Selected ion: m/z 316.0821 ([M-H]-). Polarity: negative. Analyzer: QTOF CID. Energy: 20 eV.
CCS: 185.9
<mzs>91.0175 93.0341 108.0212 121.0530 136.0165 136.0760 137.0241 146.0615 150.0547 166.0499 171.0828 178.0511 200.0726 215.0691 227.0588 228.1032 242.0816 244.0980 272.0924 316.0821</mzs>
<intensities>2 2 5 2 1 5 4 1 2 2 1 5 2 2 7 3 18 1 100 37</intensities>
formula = C16H15NO6
fragments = 272.0924 C15H14NO4-, 242.0816 C14H12NO3-, 178.0511 C9H8NO3-, 136.0760 C8H10NO-, 108.0212 C6H4O2-
neutral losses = CO2 (carbon dioxide) to 272.0924
rdbe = 10
smiles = Cc1oc(CN(C)C(=O)c2cccc3c2OCO3)cc1C(=O)O
